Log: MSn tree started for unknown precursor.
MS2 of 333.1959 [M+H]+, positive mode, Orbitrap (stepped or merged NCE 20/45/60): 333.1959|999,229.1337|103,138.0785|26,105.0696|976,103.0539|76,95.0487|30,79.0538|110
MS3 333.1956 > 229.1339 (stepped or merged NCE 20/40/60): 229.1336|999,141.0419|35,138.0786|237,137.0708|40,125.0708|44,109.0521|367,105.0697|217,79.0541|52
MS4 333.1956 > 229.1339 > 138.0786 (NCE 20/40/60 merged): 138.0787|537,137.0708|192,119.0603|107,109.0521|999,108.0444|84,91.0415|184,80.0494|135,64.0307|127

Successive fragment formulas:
C22H25N2O+ -(C8H8)-> C14H17N2O+ -(C7H7)-> C7H10N2O+
1. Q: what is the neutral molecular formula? C22H24N2O
2. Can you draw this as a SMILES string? Cc1cc(NCCc2ccccc2)cc(=O)n1CCc1ccccc1
